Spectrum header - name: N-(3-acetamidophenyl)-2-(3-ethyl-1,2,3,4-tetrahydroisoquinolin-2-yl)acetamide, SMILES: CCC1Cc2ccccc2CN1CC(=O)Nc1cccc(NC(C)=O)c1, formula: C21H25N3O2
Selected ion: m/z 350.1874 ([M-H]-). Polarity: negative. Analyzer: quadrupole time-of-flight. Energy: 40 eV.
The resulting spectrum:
Big peaks [30-100%]	107.0620 [C6H7N2-]; 149.0724 [C8H9N2O-]
Mid-size peaks [5-30%]	175.0512 [C9H7N2O2-]; 189.0673 [C10H9N2O2-]; 206.0949 [C10H12N3O2-]
Small peaks [0-5%]	246.1238 [C13H16N3O2-]; 350.1848 [C21H24N3O2-]
